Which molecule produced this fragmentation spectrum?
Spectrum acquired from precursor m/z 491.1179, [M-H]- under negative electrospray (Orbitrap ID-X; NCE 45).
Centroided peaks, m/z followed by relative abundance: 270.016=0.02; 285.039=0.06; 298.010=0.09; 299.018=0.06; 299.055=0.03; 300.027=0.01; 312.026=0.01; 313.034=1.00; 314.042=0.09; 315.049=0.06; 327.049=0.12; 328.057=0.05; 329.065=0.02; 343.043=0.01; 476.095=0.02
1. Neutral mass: 492.1268
2. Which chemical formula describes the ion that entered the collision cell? C23H23O12-
3. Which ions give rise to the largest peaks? 327.049 C17H11O7-; 315.049 C16H11O7-; 314.042 C16H10O7-; 313.034 C16H9O7-; 285.039 C15H9O6-
4. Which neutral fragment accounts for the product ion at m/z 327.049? C6H12O5
5. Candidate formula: C23H24O12
6. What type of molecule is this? Flavonoids / Flavonoid glycosides
7. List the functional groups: phenol; alcohol; methoxy; glycoside; benzene ring
8. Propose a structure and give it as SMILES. COc1cc(-c2cc(=O)c3c(O)c(OC)c(OC4OC(CO)C(O)C(O)C4O)cc3o2)ccc1O
9. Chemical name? jaceoside
10. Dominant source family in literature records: Asteraceae
